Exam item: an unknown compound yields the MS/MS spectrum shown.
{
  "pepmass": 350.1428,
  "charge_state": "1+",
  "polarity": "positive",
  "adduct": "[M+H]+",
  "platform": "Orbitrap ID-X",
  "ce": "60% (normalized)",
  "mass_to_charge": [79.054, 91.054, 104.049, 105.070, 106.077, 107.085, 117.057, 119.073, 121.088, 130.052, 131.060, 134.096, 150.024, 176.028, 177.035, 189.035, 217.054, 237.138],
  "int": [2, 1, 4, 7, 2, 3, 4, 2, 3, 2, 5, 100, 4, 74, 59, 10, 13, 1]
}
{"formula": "C19H19N5S", "smiles": "S(CC#N)c1nnc(CNc2ccc(C)cc2C)n1-c1ccccc1"}
